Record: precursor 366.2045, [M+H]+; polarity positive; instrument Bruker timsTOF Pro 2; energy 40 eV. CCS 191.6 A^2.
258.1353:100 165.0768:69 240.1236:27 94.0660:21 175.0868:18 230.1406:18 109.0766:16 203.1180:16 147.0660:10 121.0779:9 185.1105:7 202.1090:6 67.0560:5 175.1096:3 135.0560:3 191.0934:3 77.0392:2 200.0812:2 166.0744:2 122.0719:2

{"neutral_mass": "365.1964", "formula": "C19H23N7O", "precursor_ion": "C19H24N7O+", "fragments": "185.1105 C12H13N2+; 135.0560 C7H7N2O+; 121.0779 C7H9N2+; 109.0766 C6H9N2+; 94.0660 C6H8N+; 67.0560 C5H7+", "smiles": "Cc1cccc(NC(=O)C2CCCN(c3nc(C)nc4c3cnn4C)C2)n1"}
